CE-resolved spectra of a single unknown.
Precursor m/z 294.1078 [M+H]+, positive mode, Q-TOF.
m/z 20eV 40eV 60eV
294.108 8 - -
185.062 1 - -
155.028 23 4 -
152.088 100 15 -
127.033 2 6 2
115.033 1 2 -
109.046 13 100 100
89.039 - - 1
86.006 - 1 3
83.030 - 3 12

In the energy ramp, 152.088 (C9H11FN+) starts as the base peak and 109.046 (C7H6F+) ends as it.
{"fragments": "155.028 C6H7N2OS+, 152.088 C9H11FN+, 109.046 C7H6F+", "formula": "C14H16FN3OS", "smiles": "CN(CC(=O)N(C)c1nccs1)Cc1cccc(F)c1"}
